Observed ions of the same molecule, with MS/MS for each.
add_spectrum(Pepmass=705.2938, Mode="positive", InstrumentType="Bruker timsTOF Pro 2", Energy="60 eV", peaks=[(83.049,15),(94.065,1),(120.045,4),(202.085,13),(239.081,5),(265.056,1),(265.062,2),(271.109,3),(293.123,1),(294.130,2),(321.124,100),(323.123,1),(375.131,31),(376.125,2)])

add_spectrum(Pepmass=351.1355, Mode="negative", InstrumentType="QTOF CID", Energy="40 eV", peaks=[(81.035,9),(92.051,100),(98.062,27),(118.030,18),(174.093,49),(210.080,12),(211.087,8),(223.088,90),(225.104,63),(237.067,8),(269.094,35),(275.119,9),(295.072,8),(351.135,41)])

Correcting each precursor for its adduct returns 352.1433 from 705.2938 as [2M+H]+; 352.1428 from 351.1355 as [M-H]-.
Question: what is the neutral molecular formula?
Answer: C20H20N2O4
Question: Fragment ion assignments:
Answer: from the [2M+H]+ precursor, 321.124 C19H17N2O3+; 239.081 C14H11N2O2+; 202.085 C12H12NO2+; 120.045 C7H6NO+; 83.049 C5H7O+
Question: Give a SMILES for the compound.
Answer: O(C)C(=O)c1cccc(NC(=O)c2cccc(NC(=O)C3CC3C)c2)c1
Question: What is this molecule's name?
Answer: methyl 3-[3-(2-methylcyclopropaneamido)benzamido]benzoate
